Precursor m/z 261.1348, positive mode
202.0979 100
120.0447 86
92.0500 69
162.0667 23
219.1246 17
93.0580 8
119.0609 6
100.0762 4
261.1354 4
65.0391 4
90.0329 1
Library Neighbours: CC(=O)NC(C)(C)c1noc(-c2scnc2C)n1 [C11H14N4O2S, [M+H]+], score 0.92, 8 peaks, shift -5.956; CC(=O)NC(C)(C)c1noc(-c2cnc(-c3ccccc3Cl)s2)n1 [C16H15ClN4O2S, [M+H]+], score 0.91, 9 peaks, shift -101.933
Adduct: [M+H]+
Candidate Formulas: C13H16N4O2 (+0.8 ppm), C13H24OS2 (+2.6 ppm), C8H19F3N4S (-2.8 ppm), C10H17FN4O3 (-3.6 ppm), C8H17ClN8 (+4.0 ppm); 11 CHNOPSFCl formulas within 10 ppm
Formula: C13H16N4O2
Groups: amide; pyridine
Smiles: CC(=O)NC(C)(C)c1noc(-c2ccc(C)nc2)n1
Instrument: Bruker timsTOF Pro 2
Collision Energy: stepped 20/40/60 eV
Ccs: 160.7
